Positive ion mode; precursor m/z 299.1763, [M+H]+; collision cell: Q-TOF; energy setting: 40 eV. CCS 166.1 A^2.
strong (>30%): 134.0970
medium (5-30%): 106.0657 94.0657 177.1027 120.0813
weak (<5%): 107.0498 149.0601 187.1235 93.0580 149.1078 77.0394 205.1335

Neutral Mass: 298.1681
Precursor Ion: C18H23N2O2+
Formula: C18H22N2O2
Rdbe: 9
Smiles: Cc1ccc(C(C)(C)NC(=O)CCOc2ccccc2)cn1
